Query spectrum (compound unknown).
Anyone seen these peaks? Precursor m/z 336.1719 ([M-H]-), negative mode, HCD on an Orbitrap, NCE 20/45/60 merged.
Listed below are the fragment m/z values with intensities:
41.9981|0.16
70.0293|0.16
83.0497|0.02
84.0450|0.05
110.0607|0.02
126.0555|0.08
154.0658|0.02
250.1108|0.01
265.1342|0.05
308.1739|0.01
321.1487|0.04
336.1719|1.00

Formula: C20H23N3O2
Smiles: CC(NC(=O)C1(C)CCC(=O)NC1)c1ccc(-c2cccnc2)cc1
